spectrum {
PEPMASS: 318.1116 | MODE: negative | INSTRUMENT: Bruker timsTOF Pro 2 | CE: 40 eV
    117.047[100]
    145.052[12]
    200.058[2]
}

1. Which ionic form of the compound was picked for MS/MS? [M-H]-
2. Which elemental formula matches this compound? C16H13N7O
3. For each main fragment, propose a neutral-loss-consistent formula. 145.052 C7H5N4-, 117.047 C7H5N2-
4. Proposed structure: O=C(NCc1ccc(-n2cncn2)nc1)c1n[nH]c2ccccc12
